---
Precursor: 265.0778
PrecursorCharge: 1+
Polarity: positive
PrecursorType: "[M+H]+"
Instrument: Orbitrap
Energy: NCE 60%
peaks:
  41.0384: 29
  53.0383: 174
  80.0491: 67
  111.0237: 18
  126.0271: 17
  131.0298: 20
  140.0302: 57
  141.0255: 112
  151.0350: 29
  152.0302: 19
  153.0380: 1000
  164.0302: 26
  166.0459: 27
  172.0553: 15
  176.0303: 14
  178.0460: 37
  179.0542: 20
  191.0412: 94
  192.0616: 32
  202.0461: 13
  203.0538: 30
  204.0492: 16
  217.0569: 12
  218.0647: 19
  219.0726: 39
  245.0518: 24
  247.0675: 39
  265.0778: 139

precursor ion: C13H11F2N2O2+
neutral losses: H2O (water) to 247.0675; CH2O2 (formic acid (or H2O + CO)) to 219.0726
formula: C13H10F2N2O2
smiles: O=C(O)c1nn(-c2ccc(F)c(F)c2)c2c1CCC2
